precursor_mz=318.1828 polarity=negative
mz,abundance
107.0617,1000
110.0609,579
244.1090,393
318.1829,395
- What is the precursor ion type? [M-H]-
- Proposed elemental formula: C17H25N3O3
- Identify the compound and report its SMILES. Cc1cnccc1NC(=O)N1CCCC(C(=O)OC(C)(C)C)C1
- Identity: tert-butyl 1-[(3-methylpyridin-4-yl)carbamoyl]piperidine-3-carboxylate
- Which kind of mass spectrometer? Bruker timsTOF Pro 2
- CE: 20 eV
- Collision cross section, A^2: 181.4
